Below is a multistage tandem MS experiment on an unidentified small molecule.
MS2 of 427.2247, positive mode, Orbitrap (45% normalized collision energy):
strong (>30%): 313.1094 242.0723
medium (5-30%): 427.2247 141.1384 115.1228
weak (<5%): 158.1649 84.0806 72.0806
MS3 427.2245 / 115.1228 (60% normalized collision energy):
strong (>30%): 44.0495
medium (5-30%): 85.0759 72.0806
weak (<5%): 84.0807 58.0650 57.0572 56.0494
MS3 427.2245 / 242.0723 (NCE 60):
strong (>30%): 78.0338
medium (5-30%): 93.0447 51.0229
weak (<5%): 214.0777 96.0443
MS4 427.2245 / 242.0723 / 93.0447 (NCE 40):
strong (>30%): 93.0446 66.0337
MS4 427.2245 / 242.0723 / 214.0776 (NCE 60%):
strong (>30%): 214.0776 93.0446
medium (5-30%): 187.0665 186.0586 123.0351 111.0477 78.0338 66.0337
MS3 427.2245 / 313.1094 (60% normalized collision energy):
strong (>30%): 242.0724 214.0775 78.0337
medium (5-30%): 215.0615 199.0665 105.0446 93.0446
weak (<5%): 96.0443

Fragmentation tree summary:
C22H28FN6O2+, minus C16H13FN4O2 gives C6H15N2+
C22H28FN6O2+, minus C9H19N3O gives C13H9FN3O+, minus C8H4FNO gives C5H5N2+
C22H28FN6O2+, minus C9H19N3O gives C13H9FN3O+, minus CO gives C12H9FN3+
C22H28FN6O2+, minus C6H14N2 gives C16H14FN4O2+
Adduct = [M+H]+
Formula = C22H27FN6O2
Smiles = CCN1CCN(CCNC(=O)Cn2c(=O)n(-c3ccc(F)cc3)c3ncccc32)CC1
Name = N-[2-(4-ETHYLPIPERAZIN-1-YL)ETHYL]-2-[3-(4-FLUOROPHENYL)-2-OXO-1H,2H,3H-IMIDAZO[4,5-B]PYRIDIN-1-YL]ACETAMIDE
